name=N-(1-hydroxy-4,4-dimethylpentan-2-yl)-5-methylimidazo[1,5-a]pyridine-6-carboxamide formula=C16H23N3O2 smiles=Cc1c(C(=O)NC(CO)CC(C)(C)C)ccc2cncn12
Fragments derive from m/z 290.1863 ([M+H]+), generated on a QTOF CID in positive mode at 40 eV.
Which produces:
mz 159.056 intens 999 = C9H7N2O+;
mz 131.061 intens 491 = C8H7N2+;
mz 290.186 intens 256 = C16H24N3O2+;
mz 176.083 intens 186 = C9H10N3O+;
mz 133.053 intens 183;
mz 149.072 intens 182;
mz 106.066 intens 176 = C7H8N+;
mz 104.050 intens 107;
mz 204.163 intens 85;
mz 121.077 intens 57;
mz 133.074 intens 41;
mz 77.039 intens 32;
mz 177.067 intens 31;
mz 79.055 intens 30 = C6H7+;
mz 108.081 intens 26 = C7H10N+
Collision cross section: 178.7
